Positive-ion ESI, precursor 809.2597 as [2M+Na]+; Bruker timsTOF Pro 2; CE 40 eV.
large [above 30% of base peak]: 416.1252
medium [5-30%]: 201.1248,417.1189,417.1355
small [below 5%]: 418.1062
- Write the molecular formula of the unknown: C18H23N3O5S
- Structural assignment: CC1Cc2cc(S(=O)(=O)N3CCOC(c4nnc(C(C)C)o4)C3)ccc2O1
- What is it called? 4-[(2-methyl-2,3-dihydro-1-benzofuran-5-yl)sulfonyl]-2-[5-(propan-2-yl)-1,3,4-oxadiazol-2-yl]morpholine
